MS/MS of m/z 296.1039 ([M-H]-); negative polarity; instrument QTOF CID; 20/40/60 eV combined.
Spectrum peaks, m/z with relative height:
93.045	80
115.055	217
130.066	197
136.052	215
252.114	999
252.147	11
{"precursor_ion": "C16H14N3O3-", "fragments": "252.114 C15H14N3O-, 136.052 C6H6N3O-, 115.055 C9H7-", "formula": "C16H15N3O3", "smiles": "Cc1cnc(C(=O)NC2CC(C(=O)O)c3ccccc32)cn1"}
